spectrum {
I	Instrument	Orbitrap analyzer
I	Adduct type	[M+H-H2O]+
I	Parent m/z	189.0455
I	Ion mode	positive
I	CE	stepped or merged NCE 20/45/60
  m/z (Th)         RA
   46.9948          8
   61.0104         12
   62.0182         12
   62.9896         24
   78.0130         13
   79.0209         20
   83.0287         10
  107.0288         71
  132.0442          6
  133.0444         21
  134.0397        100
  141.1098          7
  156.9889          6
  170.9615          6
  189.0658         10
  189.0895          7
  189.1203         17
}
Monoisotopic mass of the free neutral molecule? 206.0492
Chemical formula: C10H7FN2O2
Suggested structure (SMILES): O=C(O)c1cc(-c2ccccc2F)n[nH]1
